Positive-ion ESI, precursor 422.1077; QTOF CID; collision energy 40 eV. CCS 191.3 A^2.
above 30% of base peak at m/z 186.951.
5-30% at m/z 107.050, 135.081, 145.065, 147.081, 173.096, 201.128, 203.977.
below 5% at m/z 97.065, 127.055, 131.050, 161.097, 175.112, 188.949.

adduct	[M+H]+
formula	C19H24BrN3O3
fragments	203.977 C5H7BrN3O+; 186.951 C5H4BrN2O+; 173.096 C12H13O+; 145.065 C10H9O+; 107.050 C7H7O+
rdbe	9
smiles	CCOc1ccc(C2(CNC(=O)c3nn(C)cc3Br)CCOCC2)cc1
name	4-bromo-N-{[4-(4-ethoxyphenyl)oxan-4-yl]methyl}-1-methyl-1H-pyrazole-3-carboxamide
